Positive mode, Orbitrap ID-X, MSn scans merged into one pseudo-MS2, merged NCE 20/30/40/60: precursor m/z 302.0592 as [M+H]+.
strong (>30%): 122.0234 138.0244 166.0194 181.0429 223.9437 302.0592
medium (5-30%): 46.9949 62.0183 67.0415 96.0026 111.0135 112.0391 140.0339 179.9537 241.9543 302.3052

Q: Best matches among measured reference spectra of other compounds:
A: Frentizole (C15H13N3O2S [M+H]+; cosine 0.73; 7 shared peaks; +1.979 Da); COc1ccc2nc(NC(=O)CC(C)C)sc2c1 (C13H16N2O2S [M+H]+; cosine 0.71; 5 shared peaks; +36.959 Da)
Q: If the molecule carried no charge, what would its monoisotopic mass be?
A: 301.0521
Q: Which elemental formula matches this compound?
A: C14H11N3O3S
Q: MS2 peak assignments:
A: 181.0429 C8H9N2OS+, 166.0194 C7H6N2OS+, 138.0244 C6H6N2S+
Q: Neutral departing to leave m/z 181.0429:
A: C6H3NO2
Q: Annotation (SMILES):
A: COc1ccc2nc(Nc3ncccc3C(=O)O)sc2c1
